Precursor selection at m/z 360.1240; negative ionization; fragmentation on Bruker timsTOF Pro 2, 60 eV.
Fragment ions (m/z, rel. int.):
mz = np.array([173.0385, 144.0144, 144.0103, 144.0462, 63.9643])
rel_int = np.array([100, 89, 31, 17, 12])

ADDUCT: [M+HCOO]-
FORMULA: C13H21N3O4S
PRECURSOR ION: C14H22N3O6S-
FRAGMENTS: 173.0385 C6H9N2O2S-, 144.0144 C5H6NO2S-, 63.9643 O2S-
SMILES: C1CCC1(CO)N(C)S(=O)(=O)c1cc(C(=O)NC)n(C)c1
